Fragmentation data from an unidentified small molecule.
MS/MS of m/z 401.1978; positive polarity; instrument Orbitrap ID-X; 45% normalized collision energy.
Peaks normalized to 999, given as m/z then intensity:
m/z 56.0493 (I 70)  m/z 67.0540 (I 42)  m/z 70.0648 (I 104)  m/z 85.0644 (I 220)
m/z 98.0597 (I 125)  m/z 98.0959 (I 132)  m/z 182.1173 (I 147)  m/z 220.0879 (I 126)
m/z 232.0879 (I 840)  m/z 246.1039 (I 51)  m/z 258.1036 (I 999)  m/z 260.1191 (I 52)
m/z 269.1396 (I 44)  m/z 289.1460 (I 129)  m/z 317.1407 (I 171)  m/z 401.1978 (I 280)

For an [M+H]+ ion, the uncharged species has mass 401.1978 - 1.0073 = 400.1905 Da.
Even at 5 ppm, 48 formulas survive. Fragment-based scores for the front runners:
C11H23F3N10O3 -0.4 ppm, 96%
C21H25FN4O3 -1.4 ppm, 100%
C24H24N4O2 +1.5 ppm, 100%
C22H29N2O3P -2.6 ppm, 99%
C23H29ClN2O2 -3.1 ppm, 99%
Fragment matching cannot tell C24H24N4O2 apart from C21H25FN4O3; the correct formula is C21H25FN4O3 (-1.4 ppm, RDBE 11).
Here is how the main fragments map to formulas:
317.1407 C16H18FN4O2+, loss of C5H8O
258.1036 C14H13FN3O+, loss of C7H13NO2
232.0879 C12H11FN3O+, loss of C9H15NO2
182.1173 C10H16NO2+, loss of C11H10FN3O
85.0644 C5H9O+, loss of C16H17FN4O2
Final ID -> COc1ccc(-c2ncnc(N3CC(N(C)C(=O)C4CCCCO4)C3)c2F)cc1 | C21H25FN4O3
